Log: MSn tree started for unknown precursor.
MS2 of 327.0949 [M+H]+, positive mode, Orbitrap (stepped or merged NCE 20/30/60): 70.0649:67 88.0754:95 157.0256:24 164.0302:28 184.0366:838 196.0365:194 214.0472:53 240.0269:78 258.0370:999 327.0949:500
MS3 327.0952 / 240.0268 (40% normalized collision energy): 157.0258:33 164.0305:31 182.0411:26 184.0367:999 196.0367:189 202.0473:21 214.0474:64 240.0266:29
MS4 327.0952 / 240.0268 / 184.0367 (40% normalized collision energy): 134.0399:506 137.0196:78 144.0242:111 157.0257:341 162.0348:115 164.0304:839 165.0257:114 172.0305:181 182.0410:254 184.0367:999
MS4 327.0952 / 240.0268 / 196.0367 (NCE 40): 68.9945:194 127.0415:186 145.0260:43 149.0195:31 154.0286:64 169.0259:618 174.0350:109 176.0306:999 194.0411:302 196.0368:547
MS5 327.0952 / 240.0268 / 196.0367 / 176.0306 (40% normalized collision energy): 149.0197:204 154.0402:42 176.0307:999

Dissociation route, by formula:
C15H14F3N2O3+, minus C4H9NO gives C11H5F3NO2+, minus C2O2 gives C9H5F3N+
C15H14F3N2O3+, minus C4H9NO gives C11H5F3NO2+, minus CO2 gives C10H5F3N+, minus FH gives C10H4F2N+
1. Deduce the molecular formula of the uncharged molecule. C15H13F3N2O3
2. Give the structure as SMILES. CC1(O)CN(C(=O)c2cc3ccc(C(F)(F)F)cc3[nH]c2=O)C1
